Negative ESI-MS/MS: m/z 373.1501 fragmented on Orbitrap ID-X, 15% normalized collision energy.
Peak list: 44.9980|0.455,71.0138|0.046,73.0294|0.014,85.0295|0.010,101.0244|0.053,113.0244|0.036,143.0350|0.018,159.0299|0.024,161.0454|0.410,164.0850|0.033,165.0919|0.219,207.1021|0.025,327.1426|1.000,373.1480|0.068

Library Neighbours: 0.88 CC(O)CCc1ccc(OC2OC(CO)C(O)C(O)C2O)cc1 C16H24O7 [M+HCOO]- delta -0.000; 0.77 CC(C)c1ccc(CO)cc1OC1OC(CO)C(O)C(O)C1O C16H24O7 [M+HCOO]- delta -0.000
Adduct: [M+HCOO]-
Neutral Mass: 328.1522
Candidate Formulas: C16H24O7 (-0.9 ppm), C13H16N10O (+3.2 ppm), C17H25FO3S (+3.2 ppm); 24 CHNOPSFCl formulas within 5 ppm
Formula: C16H24O7
Fragments: 165.0919 C10H13O2-; 161.0454 C6H9O5-; 44.9980 CHO2-
Class: Organic oxygen compounds > Organooxygen compounds > Carbohydrates and carbohydrate conjugates
Smiles: Cc1cc(O)c(C(C)C)cc1OC1OC(CO)C(O)C(O)C1O
Name: Zataroside B
Reported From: Origanum vulgare, Origanum syriacum
